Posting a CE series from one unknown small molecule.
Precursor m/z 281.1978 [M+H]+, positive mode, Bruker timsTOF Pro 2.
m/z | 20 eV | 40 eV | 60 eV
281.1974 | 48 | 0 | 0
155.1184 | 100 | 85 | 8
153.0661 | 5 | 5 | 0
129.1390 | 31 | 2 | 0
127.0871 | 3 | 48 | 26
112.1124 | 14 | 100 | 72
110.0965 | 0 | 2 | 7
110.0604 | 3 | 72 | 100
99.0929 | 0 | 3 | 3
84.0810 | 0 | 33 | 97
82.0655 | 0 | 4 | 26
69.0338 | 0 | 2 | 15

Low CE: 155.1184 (C8H15N2O+) most intense. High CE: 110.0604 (C6H8NO+) most intense.
- Product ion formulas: 155.1184 C8H15N2O+; 129.1390 C7H17N2+; 127.0871 C6H11N2O+; 112.1124 C7H14N+; 110.0604 C6H8NO+; 84.0810 C5H10N+; 82.0655 C5H8N+; 69.0338 C4H5O+
- Formula: C14H24N4O2
- Annotated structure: N1(CC)CCCC1CNC(=O)NCc1nc(C)c(C)o1
